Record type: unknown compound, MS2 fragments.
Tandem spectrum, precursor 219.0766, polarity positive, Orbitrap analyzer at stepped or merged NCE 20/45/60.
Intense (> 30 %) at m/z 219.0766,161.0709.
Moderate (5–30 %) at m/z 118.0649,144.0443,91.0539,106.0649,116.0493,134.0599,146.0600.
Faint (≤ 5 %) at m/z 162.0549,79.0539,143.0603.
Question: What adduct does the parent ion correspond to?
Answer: [M+H]+
Question: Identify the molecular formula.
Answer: C11H10N2O3
Question: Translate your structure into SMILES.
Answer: c1ccc(C)c2ncn(CC(=O)O)c(=O)c12
